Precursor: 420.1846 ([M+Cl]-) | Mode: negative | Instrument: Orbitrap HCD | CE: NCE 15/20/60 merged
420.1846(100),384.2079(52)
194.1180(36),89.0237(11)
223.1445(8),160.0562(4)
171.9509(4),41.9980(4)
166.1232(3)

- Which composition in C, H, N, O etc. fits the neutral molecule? C22H28FN3O2
- What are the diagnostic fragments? 41.9980 = cyanate
- Class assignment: Indoles and derivatives / Indoles
- Structure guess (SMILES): O=C(NC1CCCCCC1)C1CC(=O)N(CCc2c[nH]c3ccc(F)cc23)C1
